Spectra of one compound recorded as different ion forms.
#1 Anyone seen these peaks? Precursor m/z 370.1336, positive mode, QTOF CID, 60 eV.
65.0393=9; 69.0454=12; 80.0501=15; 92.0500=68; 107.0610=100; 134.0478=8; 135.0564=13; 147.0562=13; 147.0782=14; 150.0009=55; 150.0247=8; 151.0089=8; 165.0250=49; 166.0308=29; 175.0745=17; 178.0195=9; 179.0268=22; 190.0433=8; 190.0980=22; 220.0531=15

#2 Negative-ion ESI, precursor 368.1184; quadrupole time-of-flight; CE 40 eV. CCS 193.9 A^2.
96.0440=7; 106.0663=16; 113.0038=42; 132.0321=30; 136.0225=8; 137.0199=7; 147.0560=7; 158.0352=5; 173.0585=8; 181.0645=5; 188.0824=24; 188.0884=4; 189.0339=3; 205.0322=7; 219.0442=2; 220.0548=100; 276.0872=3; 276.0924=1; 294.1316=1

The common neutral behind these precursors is 369.1263 from 370.1336 as [M+H]+; 369.1257 from 368.1184 as [M-H]-.
{"formula": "C18H19N5O2S", "fragments": "from the [M+H]+ precursor, 190.0980 C10H12N3O+; 166.0308 C8H8NOS+; 165.0250 C6H5N4S+; 107.0610 C6H7N2+; 92.0500 C6H6N+", "smiles": "COc1ccc(-n2c(C)nnc2SCC(=O)NCc2cccnc2)cc1"}
